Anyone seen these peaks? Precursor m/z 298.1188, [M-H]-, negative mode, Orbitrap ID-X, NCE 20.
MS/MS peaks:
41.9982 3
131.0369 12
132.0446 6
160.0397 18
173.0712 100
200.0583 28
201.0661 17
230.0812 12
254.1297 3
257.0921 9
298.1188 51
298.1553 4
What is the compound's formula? C16H17N3O3. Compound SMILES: Cc1noc(-c2ccccc2)c1NC(=O)C1CCNC(=O)C1.
